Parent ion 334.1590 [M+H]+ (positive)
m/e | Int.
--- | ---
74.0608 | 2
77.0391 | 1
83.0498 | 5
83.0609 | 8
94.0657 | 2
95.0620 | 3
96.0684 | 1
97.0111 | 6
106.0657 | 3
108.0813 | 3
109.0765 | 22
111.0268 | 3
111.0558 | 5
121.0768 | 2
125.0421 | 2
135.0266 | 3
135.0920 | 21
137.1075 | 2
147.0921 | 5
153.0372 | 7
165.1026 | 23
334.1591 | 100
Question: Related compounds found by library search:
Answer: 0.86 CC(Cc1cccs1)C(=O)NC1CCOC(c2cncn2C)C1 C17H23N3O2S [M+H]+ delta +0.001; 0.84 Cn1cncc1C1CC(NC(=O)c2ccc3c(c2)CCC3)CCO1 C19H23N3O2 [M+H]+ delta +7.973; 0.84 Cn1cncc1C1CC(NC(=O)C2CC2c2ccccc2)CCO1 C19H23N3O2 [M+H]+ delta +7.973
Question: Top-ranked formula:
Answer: C17H23N3O2S
Question: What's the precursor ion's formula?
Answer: C17H24N3O2S+
Question: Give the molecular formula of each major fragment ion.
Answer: 165.1026 C9H13N2O+, 153.0372 C8H9OS+, 135.0920 C8H11N2+, 111.0558 C5H7N2O+, 109.0765 C6H9N2+, 97.0111 C5H5S+, 83.0609 C4H7N2+, 83.0498 C5H7O+
Question: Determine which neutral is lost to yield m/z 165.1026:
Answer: C8H11NOS
Question: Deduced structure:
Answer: Cn1cncc1C1CC(NC(=O)CCCc2cccs2)CCO1
Question: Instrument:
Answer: Bruker timsTOF Pro 2
Question: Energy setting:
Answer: 20/40/60 eV combined
Question: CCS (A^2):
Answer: 183.1
